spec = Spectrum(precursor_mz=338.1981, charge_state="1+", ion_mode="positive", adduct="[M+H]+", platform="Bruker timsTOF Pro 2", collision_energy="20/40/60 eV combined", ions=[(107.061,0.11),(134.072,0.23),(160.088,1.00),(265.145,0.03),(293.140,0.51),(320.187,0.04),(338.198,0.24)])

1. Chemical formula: C19H23N5O
2. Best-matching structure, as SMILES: Cc1cc(C)n2cc(CNc3ccccc3CC(=O)N(C)C)nc2n1
